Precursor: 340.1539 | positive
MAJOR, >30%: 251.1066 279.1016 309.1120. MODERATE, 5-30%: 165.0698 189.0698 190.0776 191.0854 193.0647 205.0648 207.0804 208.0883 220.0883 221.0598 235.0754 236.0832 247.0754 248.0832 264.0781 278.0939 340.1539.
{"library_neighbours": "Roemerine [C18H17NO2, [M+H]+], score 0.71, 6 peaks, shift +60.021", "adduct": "[M+H]+", "formula": "C20H21NO4", "smiles": "C1Oc2cc3c4c(c2O1)-c1cc(OC)c(OC)cc1CC4N(C)CC3", "name": "L-dicentrine", "reported_from": "Stephania pierrei, Stephania abyssinica, Ocotea leucoxylon, Lindera megaphylla and 23 more", "instrument": "Orbitrap ID-X, MSn scans merged into one pseudo-MS2", "collision_energy": "NCE 20/30/40/60 merged"}
